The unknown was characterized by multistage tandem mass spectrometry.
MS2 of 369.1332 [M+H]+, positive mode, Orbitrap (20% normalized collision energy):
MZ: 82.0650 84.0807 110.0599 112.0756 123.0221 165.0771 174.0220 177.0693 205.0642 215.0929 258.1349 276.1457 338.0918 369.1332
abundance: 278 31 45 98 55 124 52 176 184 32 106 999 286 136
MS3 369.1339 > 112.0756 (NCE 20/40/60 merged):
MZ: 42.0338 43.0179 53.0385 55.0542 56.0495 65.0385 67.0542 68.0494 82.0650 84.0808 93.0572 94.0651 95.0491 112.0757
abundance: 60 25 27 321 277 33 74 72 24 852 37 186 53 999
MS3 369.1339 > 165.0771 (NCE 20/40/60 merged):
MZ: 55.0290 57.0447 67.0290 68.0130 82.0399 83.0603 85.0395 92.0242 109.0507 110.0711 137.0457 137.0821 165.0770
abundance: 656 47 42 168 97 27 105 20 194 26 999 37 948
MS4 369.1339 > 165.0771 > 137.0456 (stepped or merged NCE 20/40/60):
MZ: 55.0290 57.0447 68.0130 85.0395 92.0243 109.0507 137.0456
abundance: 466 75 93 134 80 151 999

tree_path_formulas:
C14H21N6O4S+ -(C7H12N2O3S)-> C7H9N4O+ -(C2H4)-> C5H5N4O+
Provide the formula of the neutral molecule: C14H20N6O4S. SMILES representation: CCOc1cnc(-c2noc(C3CCN(S(=O)(=O)NC)CC3)n2)cn1.
